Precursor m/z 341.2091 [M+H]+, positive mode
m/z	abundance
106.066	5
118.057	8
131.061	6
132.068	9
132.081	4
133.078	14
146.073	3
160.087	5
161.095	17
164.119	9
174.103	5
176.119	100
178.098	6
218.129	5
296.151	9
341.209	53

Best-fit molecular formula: C18H24N6O
What's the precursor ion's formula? C18H25N6O+
Identify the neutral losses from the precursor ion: C2H7N (dimethylamine or ethylamine) to 296.151
Structural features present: amide; pyridine; pyrrolidine
Which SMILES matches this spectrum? CCNC(=O)c1ccc(N2CCCC2c2ccc(N(C)C)nn2)nc1
What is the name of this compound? 6-{2-[6-(dimethylamino)pyridazin-3-yl]pyrrolidin-1-yl}-N-ethylpyridine-3-carboxamide
Which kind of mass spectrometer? Bruker timsTOF Pro 2
CE: 20/40/60 eV combined
CCS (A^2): 188.2
